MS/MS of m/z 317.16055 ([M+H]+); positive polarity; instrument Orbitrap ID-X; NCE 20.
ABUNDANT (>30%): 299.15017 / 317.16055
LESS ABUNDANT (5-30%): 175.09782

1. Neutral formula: C16H20N4O3
2. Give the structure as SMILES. Cn1cnnc1-c1cccc(NC(=O)CC(C)(C)CC(=O)O)c1
